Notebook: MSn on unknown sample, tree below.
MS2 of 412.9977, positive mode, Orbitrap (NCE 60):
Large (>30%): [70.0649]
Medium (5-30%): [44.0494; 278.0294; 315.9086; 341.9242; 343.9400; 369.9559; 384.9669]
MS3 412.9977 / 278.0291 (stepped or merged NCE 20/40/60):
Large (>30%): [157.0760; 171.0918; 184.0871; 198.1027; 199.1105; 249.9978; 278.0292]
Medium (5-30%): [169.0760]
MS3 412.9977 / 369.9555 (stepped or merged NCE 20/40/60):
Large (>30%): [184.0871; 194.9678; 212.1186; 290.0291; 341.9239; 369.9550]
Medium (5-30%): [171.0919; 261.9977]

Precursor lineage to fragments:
C15H19Br2N4+, minus C3H6BrN gives C12H13BrN3+
C15H19Br2N4+, minus C2H5N gives C13H14Br2N3+
Precursor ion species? [M+H]+. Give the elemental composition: C15H18Br2N4. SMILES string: Cc1c(Br)c(Br)c2c3c1nc(N1CCNCC1)n3CCC2.
